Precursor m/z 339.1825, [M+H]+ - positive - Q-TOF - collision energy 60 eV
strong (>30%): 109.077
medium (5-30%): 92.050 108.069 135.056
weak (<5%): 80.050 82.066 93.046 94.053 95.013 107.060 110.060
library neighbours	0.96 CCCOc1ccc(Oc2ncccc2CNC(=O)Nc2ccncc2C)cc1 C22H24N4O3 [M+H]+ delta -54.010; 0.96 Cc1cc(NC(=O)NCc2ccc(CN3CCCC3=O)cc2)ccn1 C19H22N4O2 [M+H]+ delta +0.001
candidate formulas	C10H24FN8O2P (+2.5 ppm), C19H22N4O2 (+2.8 ppm), C14H22F4N4O (+6.7 ppm), C17H32Cl2O2 (-8.0 ppm), C16H23F5N2 (-8.6 ppm); 37 CHNOPSFCl formulas within 10 ppm
formula	C19H22N4O2
fragments	135.056 C7H7N2O+; 109.077 C6H9N2+; 108.069 C6H8N2+
groups	lactam, urea, benzene ring, pyridine
smiles	C1(=O)CCCN1Cc1ccc(CNC(=O)Nc2ccncc2C)cc1
